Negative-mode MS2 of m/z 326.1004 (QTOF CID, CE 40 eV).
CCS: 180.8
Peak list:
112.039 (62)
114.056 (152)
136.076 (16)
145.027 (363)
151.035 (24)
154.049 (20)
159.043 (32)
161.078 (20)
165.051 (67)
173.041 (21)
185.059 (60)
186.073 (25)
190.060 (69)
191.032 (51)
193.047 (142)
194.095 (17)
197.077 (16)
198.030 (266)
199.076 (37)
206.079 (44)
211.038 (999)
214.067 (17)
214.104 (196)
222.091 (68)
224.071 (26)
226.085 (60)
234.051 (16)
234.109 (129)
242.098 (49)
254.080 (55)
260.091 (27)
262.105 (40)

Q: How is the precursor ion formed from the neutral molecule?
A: [M-H]-
Q: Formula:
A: C16H16F3NO3
Q: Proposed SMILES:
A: O=C(O)C1CCCN1C(=O)C1CC1c1ccc(C(F)(F)F)cc1
Q: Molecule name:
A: (2R)-1-{2-[4-(trifluoromethyl)phenyl]cyclopropanecarbonyl}pyrrolidine-2-carboxylic acid
